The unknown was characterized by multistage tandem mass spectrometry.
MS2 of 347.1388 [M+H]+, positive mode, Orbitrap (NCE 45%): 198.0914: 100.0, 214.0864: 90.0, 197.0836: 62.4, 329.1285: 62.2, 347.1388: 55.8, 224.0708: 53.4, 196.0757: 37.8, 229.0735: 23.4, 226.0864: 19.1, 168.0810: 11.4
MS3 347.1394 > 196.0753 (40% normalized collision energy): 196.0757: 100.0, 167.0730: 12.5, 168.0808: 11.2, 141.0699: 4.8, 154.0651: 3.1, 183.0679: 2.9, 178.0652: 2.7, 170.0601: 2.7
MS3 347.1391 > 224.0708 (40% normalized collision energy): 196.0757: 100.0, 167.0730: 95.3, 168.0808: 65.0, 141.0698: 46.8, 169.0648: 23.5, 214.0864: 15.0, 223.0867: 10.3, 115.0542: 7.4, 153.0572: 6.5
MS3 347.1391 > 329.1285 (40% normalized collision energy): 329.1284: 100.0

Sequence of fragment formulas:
C21H19N2O3+ -(C8H9NO2)-> C13H10NO+
C21H19N2O3+ -(C7H9NO)-> C14H10NO2+
C21H19N2O3+ -(H2O)-> C21H17N2O2+
Q: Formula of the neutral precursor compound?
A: C21H18N2O3
Q: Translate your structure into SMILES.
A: Cc1cccc(O)c1NC(=O)c1cncc(-c2ccc3c(c2)CCO3)c1
